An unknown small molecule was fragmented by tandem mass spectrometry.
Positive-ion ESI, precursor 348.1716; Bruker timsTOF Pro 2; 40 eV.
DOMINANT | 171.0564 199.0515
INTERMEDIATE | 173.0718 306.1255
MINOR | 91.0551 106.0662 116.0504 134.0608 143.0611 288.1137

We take [M+H]+, so the intact neutral weighs 348.1716 - 1.0073 = 347.1643 Da.
51 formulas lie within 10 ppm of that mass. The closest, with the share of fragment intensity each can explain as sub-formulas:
C18H22FN3O3 -0.6 ppm, 95%
C21H21N3O2 +2.7 ppm, 98%
C18H25N3O2S -7.0 ppm, 95%
Top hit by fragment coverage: C21H21N3O2 [+2.7 ppm, RDBE 13]
Proposed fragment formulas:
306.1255 C18H16N3O2+, loss of propene (C3H6)
199.0515 C11H7N2O2+, loss of C10H15N
173.0718 C10H9N2O+, loss of C11H13NO
171.0564 C10H7N2O+, loss of C11H15NO
143.0611 C9H7N2+, loss of C12H15NO2
134.0608 C8H8NO+, loss of C13H14N2O
Observed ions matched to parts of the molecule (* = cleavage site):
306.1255 *c1cccc(C)c1NC(=O)c1cccc(Oc2cnccn2)c1
199.0515 *C(=O)c1cccc(Oc2cnccn2)c1
173.0718 *c1cccc(Oc2cnccn2)c1
171.0564 *c1cccc(Oc2cnccn2)c1
Assigned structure Cc1cccc(C(C)C)c1NC(=O)c1cccc(Oc2cnccn2)c1; molecular formula C21H21N3O2.
